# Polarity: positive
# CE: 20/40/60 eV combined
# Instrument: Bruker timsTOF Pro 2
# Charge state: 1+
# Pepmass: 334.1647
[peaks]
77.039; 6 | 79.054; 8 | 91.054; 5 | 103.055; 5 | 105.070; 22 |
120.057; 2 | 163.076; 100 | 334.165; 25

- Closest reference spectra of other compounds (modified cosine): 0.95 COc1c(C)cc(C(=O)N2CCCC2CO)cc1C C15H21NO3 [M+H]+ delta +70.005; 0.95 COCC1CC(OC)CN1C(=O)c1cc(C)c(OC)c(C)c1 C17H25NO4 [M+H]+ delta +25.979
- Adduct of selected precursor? [M+H]+
- Neutral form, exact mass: 333.1576
- Formula: C18H23NO5
- Annotate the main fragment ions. 163.076 C10H11O2+; 105.070 C8H9+; 91.054 C7H7+; 79.054 C6H7+; 77.039 C6H5+
- Tentative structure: COc1c(C)cc(C(=O)N2CC3COCCC3(C(=O)O)C2)cc1C
- What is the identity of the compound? (3aS,7aS)-2-(4-methoxy-3,5-dimethylbenzoyl)-octahydropyrano[3,4-c]pyrrole-7a-carboxylic acid
